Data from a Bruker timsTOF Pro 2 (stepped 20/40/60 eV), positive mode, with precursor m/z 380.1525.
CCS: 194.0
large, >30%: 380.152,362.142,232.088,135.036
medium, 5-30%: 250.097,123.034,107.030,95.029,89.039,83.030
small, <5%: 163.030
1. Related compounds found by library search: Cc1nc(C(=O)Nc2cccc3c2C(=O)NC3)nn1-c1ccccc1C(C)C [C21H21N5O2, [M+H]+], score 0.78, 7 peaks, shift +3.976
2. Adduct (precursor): [M+H]+
3. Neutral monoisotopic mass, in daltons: 379.1445
4. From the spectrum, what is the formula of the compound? C20H18FN5O2
5. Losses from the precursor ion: H2O (water) to 362.142
6. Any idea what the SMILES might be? CCCc1nc(C(=O)Nc2cccc3c2C(=O)NC3)nn1-c1ccccc1F
7. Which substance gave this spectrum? 1-(2-fluorophenyl)-N-(3-oxo-2,3-dihydro-1H-isoindol-4-yl)-5-propyl-1H-1,2,4-triazole-3-carboxamide
